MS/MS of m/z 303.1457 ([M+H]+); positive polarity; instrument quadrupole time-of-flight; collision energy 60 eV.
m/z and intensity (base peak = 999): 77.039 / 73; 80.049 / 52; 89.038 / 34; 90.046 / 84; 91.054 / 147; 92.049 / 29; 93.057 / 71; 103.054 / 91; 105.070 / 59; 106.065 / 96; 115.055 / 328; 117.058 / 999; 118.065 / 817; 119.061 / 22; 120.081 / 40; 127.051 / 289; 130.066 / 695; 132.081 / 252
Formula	C15H18N4O3
Smiles	CN1C(=O)CN(CC(=O)N2CCCC2c2cccnc2)C1=O
